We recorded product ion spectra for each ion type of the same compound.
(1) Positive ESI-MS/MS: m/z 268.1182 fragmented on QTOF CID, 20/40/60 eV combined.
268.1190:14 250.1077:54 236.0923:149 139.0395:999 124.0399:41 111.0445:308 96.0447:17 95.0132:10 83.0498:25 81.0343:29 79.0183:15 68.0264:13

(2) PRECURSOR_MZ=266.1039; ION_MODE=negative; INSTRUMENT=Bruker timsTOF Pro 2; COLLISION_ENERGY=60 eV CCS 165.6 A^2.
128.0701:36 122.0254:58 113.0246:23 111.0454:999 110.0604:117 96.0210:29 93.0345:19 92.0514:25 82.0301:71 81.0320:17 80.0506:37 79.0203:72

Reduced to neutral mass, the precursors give 267.1109 from 268.1182 as [M+H]+; 267.1112 from 266.1039 as [M-H]-.
Q: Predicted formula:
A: C13H17NO5
Q: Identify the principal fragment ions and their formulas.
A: from the [M-H]- precursor, 122.0254 C6H4NO2-, 111.0454 C6H7O2-, 110.0604 C6H8NO-, 82.0301 C4H4NO-, 79.0203 C5H3O-
Q: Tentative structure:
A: COCc1ccc(C(=O)NC2CCC(C(=O)O)C2)o1
